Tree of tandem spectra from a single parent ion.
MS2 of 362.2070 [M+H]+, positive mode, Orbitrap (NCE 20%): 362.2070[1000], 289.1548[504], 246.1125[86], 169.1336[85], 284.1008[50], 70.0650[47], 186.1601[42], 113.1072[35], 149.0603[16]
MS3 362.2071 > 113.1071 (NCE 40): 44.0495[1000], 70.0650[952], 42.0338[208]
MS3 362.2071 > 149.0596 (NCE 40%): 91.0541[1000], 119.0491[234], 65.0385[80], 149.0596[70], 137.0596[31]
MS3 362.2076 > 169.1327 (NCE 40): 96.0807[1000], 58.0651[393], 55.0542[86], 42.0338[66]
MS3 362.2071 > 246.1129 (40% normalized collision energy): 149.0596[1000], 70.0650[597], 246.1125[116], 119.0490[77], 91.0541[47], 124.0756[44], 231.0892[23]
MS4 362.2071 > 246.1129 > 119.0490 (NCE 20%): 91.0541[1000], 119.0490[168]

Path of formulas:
C19H28N3O4+ -(C13H15NO4)-> C6H13N2+
C19H28N3O4+ -(C10H19N3O2)-> C9H9O2+
C19H28N3O4+ -(C10H11NO3)-> C9H17N2O+
C19H28N3O4+ -(C5H12N2O)-> C14H16NO3+ -(C6H9NO2)-> C8H7O+
FORMULA: C19H27N3O4
SMILES: CC(C(=O)NC1CCN(CC(=O)N(C)C)CC1)c1ccc2c(c1)OCO2
